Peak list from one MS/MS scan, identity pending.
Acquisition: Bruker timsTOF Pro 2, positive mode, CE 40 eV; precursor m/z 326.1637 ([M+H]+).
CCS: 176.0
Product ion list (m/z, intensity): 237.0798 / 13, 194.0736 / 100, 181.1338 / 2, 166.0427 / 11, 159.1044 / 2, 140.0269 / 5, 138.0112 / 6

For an [M+H]+ ion, the uncharged species has mass 326.1637 - 1.0073 = 325.1564 Da.
Elemental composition C16H24ClN3O2 (+2.2 ppm, RDBE 6), picked from 31 formulas within 10 ppm.
Taking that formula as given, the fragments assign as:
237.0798 C12H14ClN2O+, loss of C4H11NO
194.0736 C11H13ClN+, loss of C5H12N2O2
166.0427 C9H9ClN+, loss of C7H16N2O2
140.0269 C7H7ClN+, loss of C9H18N2O2
138.0112 C7H5ClN+, loss of C9H20N2O2
Note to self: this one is CC(C)(O)CNC(=O)NC1CCCN(c2ccccc2Cl)C1, C16H24ClN3O2.
